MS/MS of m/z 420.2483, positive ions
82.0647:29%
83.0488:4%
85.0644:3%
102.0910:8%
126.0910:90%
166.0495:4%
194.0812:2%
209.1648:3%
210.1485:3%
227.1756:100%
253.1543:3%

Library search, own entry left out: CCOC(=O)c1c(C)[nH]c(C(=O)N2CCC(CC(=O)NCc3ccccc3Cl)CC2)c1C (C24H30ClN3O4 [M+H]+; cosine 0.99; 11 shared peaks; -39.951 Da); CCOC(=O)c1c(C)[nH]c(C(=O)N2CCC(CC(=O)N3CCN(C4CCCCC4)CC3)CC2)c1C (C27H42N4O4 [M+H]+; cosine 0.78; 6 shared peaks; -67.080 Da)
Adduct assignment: [M+H]+
Monoisotopic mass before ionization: 419.2420
Suggest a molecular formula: C22H33N3O5
For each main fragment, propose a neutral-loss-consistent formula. 227.1756 C12H23N2O2+, 126.0910 C7H12NO+, 102.0910 C5H12NO+, 83.0488 C5H7O+, 82.0647 C5H8N+
Predicted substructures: ester, amide, piperidine
Please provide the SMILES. N1(C(=O)c2[nH]c(C)c(C(=O)OCC)c2C)CCC(CC(=O)NCC2CCCO2)CC1
Which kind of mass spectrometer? Orbitrap ID-X
Energy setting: merged NCE 20/30/60
